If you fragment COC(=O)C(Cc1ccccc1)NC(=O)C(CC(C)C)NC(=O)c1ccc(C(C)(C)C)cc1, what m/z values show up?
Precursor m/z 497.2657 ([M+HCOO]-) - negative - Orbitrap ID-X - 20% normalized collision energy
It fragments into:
mz,intensity,formula
451.2582,999,C27H35N2O4-
419.2313,165,
375.2411,39,
289.1900,85,
242.1169,153,
176.1064,111,
44.9975,87,CHO2-
